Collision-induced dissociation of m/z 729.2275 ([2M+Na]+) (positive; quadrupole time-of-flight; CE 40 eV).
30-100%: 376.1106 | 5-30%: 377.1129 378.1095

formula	C19H19N3O2S
precursor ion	C38H38N6NaO4S2+
